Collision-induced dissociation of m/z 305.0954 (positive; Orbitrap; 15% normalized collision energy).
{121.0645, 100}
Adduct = [M+H]+
Neutral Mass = 304.0882
Formula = C15H16N2O3S
Precursor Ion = C15H17N2O3S+
Fragments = 121.0645 C8H9O+
Groups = amide, methoxy, thioether, benzene ring, furan
Smiles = COc1ccc(CSCC(=O)NN=Cc2ccco2)cc1
